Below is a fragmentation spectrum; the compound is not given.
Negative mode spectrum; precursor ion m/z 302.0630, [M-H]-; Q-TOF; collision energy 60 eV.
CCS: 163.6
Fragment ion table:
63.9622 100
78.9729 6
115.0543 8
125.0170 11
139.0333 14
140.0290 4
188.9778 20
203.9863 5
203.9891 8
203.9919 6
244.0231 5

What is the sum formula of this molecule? C13H18ClNO3S. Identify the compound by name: 3-chloro-N-[1-(2-hydroxyethyl)cyclobutyl]-2-methylbenzene-1-sulfonamide. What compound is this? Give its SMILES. c1ccc(Cl)c(C)c1S(=O)(=O)NC1(CCO)CCC1.
